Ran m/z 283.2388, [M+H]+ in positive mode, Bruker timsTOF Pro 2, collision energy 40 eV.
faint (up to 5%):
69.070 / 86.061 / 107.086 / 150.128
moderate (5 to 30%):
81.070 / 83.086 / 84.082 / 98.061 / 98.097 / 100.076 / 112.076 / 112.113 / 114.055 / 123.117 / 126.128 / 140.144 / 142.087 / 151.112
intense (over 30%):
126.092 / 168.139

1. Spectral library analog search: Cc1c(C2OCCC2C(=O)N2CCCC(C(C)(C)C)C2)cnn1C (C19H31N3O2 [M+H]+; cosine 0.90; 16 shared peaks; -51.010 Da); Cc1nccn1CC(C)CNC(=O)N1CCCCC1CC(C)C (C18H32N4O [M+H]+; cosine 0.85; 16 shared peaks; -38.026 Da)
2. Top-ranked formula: C16H30N2O2
3. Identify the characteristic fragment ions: 84.082 = tetrahydropyridinium (piperidine type)
4. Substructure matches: methoxy; urea; piperidine; pyrrolidine
5. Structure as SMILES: CC(C)(C)CC1CCCN1C(=O)N1CCC(OC)CC1
